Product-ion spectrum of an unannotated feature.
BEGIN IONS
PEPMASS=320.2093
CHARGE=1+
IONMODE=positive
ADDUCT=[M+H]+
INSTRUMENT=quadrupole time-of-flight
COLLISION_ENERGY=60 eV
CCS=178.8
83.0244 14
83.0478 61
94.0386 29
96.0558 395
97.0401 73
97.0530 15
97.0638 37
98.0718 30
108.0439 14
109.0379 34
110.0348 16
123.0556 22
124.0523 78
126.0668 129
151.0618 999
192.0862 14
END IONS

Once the [M+H]+ adduct is accounted for, M = 320.2093 - 1.0073 = 319.2020 Da.
Even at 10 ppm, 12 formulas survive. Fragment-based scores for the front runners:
C14H30N3O3P -1.4 ppm, 93%
C16H25N5O2 +3.8 ppm, 100%
C11H26ClN9 +6.4 ppm, 95%
Note: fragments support C16H25N5O2 best. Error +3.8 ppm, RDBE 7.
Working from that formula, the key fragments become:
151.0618 C6H7N4O+, loss of C10H19NO
97.0638 C6H9O+, loss of C10H17N5O
83.0478 C5H7O+, loss of C11H19N5O
The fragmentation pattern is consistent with N(C)(Cc1nnc2c(=O)n(C)ccn12)C(=O)C(CC)CCCC, formula C16H25N5O2.
